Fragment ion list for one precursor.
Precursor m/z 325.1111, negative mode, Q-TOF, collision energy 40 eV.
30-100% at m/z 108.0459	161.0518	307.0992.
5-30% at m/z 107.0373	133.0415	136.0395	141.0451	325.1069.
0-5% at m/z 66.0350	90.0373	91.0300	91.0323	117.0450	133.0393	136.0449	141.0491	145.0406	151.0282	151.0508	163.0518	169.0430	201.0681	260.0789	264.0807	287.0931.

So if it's [M-H]-, the molecule itself is 325.1111 + 1.0073 = 326.1184 Da.
Formula: C17H15FN4O2, +1.4 ppm, RDBE 12 (one of 56 candidates at 10 ppm).
Assigned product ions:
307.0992 C17H12FN4O-, loss of water (H2O)
287.0931 C17H11N4O-, loss of FH3O
161.0518 C9H6FN2-, loss of C8H8N2O2
151.0508 C7H7N2O2-, loss of C10H7FN2
145.0406 C8H5N2O-, loss of C9H9FN2O
141.0451 C9H5N2-, loss of C8H9FN2O2
136.0395 C7H6NO2-, loss of C10H8FN3
108.0459 C6H6NO-, loss of C11H8FN3O
91.0300 C5H3N2-, loss of C12H11FN2O2
Correct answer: Cc1ccc(C(=O)NCc2ccc(-n3ccnc3)c(F)c2)c(=O)[nH]1 with formula C17H15FN4O2
